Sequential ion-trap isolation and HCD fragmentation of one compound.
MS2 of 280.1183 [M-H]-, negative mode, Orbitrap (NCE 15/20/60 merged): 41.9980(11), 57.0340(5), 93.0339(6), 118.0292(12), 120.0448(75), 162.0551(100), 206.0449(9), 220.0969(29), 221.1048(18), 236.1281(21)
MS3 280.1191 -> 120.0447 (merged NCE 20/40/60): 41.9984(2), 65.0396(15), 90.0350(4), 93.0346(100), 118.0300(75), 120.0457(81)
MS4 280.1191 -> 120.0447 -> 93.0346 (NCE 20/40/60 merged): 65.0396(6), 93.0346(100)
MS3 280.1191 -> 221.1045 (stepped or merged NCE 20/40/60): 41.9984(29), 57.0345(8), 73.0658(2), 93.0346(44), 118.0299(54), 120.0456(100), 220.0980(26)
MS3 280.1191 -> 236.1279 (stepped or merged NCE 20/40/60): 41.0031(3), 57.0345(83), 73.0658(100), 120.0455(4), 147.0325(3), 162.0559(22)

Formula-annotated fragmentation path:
C14H18NO5- -(C7H12O4)-> C7H6NO- -(CHN)-> C6H5O-
C14H18NO5- -(C2H3O2)-> C12H15NO3-
C14H18NO5- -(CO2)-> C13H18NO3-
Which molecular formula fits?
C14H19NO5
So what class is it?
Organic acids and derivatives / Carboxylic acids and derivatives
Candidate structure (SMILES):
COc1ccccc1C(NC(=O)OC(C)(C)C)C(=O)O
